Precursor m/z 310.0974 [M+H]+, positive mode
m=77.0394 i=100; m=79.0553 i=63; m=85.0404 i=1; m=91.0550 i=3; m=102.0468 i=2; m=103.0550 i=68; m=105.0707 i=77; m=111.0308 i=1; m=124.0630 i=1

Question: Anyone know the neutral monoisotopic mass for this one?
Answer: 309.0896
Question: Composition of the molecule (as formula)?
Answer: C12H15N5O3S
Question: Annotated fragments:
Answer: 105.0707 C8H9+, 103.0550 C8H7+, 91.0550 C7H7+, 77.0394 C6H5+
Question: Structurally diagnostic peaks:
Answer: 77.0394 = phenyl
Question: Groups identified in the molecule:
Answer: amide, sulfonamide, benzene ring
Question: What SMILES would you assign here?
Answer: [nH]1nnc(C(=O)NC)c1NS(=O)(=O)c1ccc(C)cc1C
Question: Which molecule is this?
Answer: 5-(2,4-dimethylbenzenesulfonamido)-N-methyl-1H-1,2,3-triazole-4-carboxamide
Question: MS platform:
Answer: Bruker timsTOF Pro 2
Question: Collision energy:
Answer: 60 eV
Question: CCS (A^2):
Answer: 164.7
